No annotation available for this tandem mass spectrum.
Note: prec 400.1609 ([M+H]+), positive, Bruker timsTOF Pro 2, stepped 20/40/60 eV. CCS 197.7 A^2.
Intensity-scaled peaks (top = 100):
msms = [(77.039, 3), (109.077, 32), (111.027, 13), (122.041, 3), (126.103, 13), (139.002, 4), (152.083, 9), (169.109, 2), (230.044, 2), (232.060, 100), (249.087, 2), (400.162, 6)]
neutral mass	399.1529
precursor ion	C20H23FN5OS+
fragments	232.060 C13H11FNS+; 152.083 C7H10N3O+; 126.103 C6H12N3+
formula	C20H22FN5OS
rdbe	12
groups	urea; benzene ring; imidazole; thiazole; aryl fluoride
smiles	CC(NC(=O)NC1CCCc2nc(-c3ccc(F)cc3)sc21)c1nccn1C
